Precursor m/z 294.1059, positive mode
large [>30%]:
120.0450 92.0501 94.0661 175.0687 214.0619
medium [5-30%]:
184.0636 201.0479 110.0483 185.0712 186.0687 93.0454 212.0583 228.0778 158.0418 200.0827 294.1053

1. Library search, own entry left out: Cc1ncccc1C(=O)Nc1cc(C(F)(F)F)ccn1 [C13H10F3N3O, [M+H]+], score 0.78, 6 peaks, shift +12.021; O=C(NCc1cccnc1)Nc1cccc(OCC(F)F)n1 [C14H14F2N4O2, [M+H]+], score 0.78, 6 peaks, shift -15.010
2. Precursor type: [M+H]+
3. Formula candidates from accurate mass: C9H11N9O3 (+0.5 ppm), C13H18ClF2NO2 (-2.7 ppm), C14H13F2N3O2 (+3.5 ppm), C10H19ClF3NO3 (-6.6 ppm), C7H10F3N9O (+8.8 ppm); 33 CHNOPSFCl formulas within 10 ppm
4. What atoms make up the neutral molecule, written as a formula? C14H13F2N3O2
5. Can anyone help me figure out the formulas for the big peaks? 228.0778 C12H10N3O2+; 214.0619 C11H8N3O2+; 212.0583 C12H8N2O2+; 201.0479 C8H7F2N2O2+; 175.0687 C7H9F2N2O+; 158.0418 C7H6F2NO+
6. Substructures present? amide; pyridine
7. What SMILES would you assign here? Cc1ncccc1C(=O)Nc1cccc(OCC(F)F)n1
8. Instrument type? Bruker timsTOF Pro 2
9. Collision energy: 40 eV
10. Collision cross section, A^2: 156.5
